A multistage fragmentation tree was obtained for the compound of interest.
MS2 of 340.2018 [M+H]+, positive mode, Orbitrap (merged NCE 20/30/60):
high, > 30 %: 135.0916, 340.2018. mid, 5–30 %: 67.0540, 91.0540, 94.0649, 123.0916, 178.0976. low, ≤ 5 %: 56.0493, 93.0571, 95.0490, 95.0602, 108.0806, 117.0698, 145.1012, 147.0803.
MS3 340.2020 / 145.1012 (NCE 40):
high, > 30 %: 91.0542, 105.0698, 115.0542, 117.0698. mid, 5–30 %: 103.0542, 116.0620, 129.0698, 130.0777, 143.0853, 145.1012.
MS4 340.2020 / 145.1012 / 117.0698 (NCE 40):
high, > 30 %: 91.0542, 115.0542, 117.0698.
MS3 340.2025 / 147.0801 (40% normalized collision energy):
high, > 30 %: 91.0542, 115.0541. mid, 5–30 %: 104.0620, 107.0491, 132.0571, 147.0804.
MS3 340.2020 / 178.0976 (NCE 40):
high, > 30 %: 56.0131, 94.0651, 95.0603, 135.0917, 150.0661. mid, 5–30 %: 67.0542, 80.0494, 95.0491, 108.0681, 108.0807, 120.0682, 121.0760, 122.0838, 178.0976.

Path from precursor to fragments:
C20H26N3O2+, minus C9H13N3O2 gives C11H13+, minus C2H4 gives C9H9+
C20H26N3O2+, minus C10H15N3O gives C10H11O+
C20H26N3O2+, minus C11H14O gives C9H12N3O+
FORMULA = C20H25N3O2
SMILES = Cn1nc(C2CC2)cc1CNC(=O)C1CCCOC1c1ccccc1
